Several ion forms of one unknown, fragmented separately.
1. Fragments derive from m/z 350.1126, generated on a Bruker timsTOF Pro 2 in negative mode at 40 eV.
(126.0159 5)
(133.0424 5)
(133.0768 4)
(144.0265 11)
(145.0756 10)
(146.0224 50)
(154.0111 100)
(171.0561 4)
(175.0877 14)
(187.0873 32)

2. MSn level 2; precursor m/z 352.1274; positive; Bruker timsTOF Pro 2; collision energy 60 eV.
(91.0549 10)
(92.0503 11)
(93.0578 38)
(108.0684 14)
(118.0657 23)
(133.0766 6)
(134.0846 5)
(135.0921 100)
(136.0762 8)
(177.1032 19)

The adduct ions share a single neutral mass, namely 351.1199 from 350.1126 as [M-H]-; 351.1201 from 352.1274 as [M+H]+.
1. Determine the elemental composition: C17H16F3N3O2
2. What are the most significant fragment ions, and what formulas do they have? from the [M-H]- precursor, 187.0873 C11H11N2O-; 175.0877 C10H11N2O-; 154.0111 C7H2F2NO-; 146.0224 C6H3F3N-; 145.0756 C9H9N2-
3. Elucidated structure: CC(=O)Nc1cccc(NC(C)C(=O)Nc2ccc(F)c(F)c2F)c1
